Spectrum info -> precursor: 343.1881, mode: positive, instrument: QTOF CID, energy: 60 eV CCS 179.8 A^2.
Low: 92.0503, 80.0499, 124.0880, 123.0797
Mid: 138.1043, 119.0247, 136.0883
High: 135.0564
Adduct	[M+H]+
Neutral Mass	342.1804
Formula	C17H22N6O2
Groups	aniline nitrogen, urea, pyridine, morpholine, pyrimidine
Smiles	Cc1ccc(NC(=O)N2CCOC(c3ccnc(N(C)C)n3)C2)cn1
